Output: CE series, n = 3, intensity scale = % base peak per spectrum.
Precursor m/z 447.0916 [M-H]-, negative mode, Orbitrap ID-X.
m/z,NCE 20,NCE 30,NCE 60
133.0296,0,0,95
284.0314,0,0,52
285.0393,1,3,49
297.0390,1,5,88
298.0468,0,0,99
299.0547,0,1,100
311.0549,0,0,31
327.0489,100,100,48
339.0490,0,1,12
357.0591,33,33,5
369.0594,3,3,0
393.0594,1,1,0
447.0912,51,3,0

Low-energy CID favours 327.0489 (C17H11O7-), whereas high-energy CID favours 299.0547 (C16H11O6-).
Top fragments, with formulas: 357.0591 C18H13O8-; 339.0490 C18H11O7-; 327.0489 C17H11O7-; 311.0549 C17H11O6-; 299.0547 C16H11O6-; 298.0468 C16H10O6-; 297.0390 C16H9O6-; 285.0393 C15H9O6-. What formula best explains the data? C21H20O11. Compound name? Orientin. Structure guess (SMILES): O=c1cc(-c2ccc(O)c(O)c2)oc2c(C3OC(CO)C(O)C(O)C3O)c(O)cc(O)c12. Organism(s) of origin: Passiflora incarnata, Vitex polygama and others.
